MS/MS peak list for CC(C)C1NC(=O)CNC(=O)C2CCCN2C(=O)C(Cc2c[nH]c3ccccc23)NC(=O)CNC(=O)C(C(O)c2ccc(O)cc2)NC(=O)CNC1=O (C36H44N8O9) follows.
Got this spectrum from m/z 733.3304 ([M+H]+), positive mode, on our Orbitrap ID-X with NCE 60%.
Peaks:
70.065	100	C4H8N+
72.081	18	C4H10N+
107.049	6	C7H7O+
127.087	23
129.102	5
130.065	8	C9H8N+
132.081	7	C9H10N+
134.060	23
155.082	30
159.092	11	C10H11N2+
162.055	18
171.092	5
202.050	6
211.124	7
219.077	5
242.093	5
